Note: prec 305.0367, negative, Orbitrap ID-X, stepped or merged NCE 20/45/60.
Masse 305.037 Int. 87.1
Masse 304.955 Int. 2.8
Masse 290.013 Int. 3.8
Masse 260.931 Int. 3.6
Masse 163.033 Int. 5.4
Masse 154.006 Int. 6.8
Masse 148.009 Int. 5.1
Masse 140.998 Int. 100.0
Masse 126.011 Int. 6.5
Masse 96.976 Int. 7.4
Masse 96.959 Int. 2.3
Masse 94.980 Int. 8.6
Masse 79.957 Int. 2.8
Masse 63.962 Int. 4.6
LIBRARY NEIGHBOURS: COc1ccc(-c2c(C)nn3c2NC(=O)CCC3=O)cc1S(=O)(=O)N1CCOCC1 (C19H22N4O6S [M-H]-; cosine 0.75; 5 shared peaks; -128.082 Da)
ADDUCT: [M-H]-
FORMULA: C11H15ClN2O4S
FRAGMENTS: 290.013 C10H11ClN2O4S-; 63.962 O2S-
SMILES: COc1ccc(Cl)cc1NS(=O)(=O)N1CCOCC1
